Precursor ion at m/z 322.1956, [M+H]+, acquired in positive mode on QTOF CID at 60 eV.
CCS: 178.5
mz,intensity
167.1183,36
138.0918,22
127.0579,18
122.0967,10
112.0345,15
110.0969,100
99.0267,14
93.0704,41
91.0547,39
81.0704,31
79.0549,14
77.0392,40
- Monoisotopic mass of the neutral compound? 321.1875
- Formulas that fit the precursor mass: C17H27N3OS (+2.6 ppm), C14H31N3OS2 (-7.9 ppm), C17H24FN3O2 (+9.6 ppm); 19 CHNOPSFCl formulas within 10 ppm
- Candidate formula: C17H27N3OS
- Assign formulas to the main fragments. 167.1183 C9H15N2O+, 110.0969 C7H12N+, 93.0704 C7H9+, 91.0547 C7H7+, 77.0392 C6H5+
- SMILES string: Cc1nc(CN2CC3CCCC3(C(N)=O)C2)sc1C(C)(C)C
